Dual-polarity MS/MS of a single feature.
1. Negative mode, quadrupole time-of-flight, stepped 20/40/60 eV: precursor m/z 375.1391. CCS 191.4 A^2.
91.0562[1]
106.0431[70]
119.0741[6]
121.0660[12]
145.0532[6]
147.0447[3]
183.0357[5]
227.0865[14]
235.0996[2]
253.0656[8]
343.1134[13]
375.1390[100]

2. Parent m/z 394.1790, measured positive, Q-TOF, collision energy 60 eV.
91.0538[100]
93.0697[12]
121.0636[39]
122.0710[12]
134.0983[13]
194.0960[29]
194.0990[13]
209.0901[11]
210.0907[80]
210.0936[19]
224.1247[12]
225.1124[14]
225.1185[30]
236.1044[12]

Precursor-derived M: 376.1464 from 375.1391 as [M-H]-; 376.1452 from 394.1790 as [M+NH4]+.
1. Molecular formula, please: C19H24N2O4S
2. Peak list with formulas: from the [M-H]- precursor, 343.1134 C18H19N2O3S-, 145.0532 C9H7NO-, 121.0660 C8H9O-, 119.0741 C8H9N-, 106.0431 C7H6O-
3. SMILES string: COc1ccccc1CC(=O)Nc1cc(S(=O)(=O)N(C)C)cc(C)c1C
4. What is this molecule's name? N-[5-(dimethylsulfamoyl)-2,3-dimethylphenyl]-2-(2-methoxyphenyl)acetamide
